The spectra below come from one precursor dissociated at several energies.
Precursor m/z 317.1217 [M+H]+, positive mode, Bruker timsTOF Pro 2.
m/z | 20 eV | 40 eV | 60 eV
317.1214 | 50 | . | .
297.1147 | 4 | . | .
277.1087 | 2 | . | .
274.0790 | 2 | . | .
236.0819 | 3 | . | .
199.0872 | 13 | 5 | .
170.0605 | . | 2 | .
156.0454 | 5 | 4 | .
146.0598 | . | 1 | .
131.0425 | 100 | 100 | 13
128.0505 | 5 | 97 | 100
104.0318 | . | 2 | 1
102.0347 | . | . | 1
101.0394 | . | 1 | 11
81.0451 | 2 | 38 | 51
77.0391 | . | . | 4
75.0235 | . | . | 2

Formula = C16H14F2N4O
Smiles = CN(Cc1nccn1C(F)F)C(=O)c1ccc2ccccc2n1
